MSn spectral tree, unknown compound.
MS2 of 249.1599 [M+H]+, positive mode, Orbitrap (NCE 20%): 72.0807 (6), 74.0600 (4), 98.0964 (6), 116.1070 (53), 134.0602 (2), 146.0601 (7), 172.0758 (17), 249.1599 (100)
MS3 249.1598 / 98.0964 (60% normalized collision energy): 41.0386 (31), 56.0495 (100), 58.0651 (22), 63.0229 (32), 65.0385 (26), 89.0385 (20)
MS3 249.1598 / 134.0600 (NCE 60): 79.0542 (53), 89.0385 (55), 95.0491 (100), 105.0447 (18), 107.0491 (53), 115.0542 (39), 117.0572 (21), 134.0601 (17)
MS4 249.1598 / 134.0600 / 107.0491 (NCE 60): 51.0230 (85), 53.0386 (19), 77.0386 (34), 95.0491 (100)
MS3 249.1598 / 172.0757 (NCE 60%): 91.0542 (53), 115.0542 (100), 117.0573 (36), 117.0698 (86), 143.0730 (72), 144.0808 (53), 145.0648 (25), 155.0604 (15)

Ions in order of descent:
C14H21N2O2+, minus C8H9NO2 gives C6H12N+
C14H21N2O2+, minus C6H13NO gives C8H8NO+, minus CHN gives C7H7O+
C14H21N2O2+, minus C3H11NO gives C11H10NO+
- Formula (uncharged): C14H20N2O2
- Assigned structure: CC(C)NCC(O)COc1cccc2[nH]ccc12
- Identified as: pindolol
